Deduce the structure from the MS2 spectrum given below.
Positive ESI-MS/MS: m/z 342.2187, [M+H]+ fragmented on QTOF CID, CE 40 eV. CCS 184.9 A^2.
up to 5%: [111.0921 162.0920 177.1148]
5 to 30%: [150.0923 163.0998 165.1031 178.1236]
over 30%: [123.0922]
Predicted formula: C20H27N3O2
Canonical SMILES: O(C)c1ccc(C)c2c1N(C(=O)CCc1c(C)nn(C)c1C)CCC2
